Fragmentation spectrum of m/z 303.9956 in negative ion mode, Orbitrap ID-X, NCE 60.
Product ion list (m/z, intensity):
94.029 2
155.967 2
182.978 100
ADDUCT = [M-H]-
FORMULA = C13H8ClN3O2S
SMILES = c1(NC(=O)c2ccc[nH]c2=O)nc2c(Cl)cccc2s1
